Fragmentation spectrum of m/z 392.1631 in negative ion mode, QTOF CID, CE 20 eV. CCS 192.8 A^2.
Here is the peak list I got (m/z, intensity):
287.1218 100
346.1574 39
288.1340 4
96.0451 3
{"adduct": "[M+HCOO]-", "formula": "C18H22FN3O3", "smiles": "COCc1cc(N2CCCC(O)(CC(N)=O)C2)c2cc(F)ccc2n1"}
